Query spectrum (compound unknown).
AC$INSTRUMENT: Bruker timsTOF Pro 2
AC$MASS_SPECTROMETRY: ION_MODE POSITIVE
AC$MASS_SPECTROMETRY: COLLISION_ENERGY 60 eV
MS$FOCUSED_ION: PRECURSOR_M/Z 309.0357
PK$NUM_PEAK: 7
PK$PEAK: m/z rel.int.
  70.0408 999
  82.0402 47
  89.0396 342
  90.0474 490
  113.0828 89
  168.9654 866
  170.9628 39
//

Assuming [M+H]+, subtracting the adduct gives 309.0357 - 1.0073 = 308.0284 Da for the neutral.
Elemental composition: C12H13BrN4O, +3.7 ppm, RDBE 8.
Explaining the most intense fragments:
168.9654 C7H6Br+, loss of C5H8N4O
113.0828 C4H9N4+, loss of C8H5BrO
90.0474 C7H6+, loss of C5H8BrN4O
89.0396 C7H5+, loss of C5H9BrN4O
82.0402 C3H4N3+, loss of C9H10BrNO
70.0408 C2H4N3+, loss of C10H10BrNO
Annotation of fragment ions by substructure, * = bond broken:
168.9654 *Cc1cccc(Br)c1
113.0828 *N(C)Cc1nnc[nH]1
90.0474 *Cc1cccc(*)c1
89.0396 *Cc1cccc(*)c1
Top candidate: 2-(3-bromophenyl)-N-methyl-N-[(4H-1,2,4-triazol-3-yl)methyl]acetamide, C12H13BrN4O, SMILES CN(Cc1nnc[nH]1)C(=O)Cc1cccc(Br)c1
